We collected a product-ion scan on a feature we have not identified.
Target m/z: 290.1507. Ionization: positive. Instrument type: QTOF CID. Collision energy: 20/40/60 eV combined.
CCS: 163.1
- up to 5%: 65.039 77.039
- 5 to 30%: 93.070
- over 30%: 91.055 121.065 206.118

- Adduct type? [M+H]+
- Identify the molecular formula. C15H19N3O3
- What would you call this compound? 4-[(2-methoxyphenyl)methyl]-3-(3-methyl-1,2,4-oxadiazol-5-yl)morpholine
- Predicted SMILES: COc1ccccc1CN1CCOCC1c1nc(C)no1
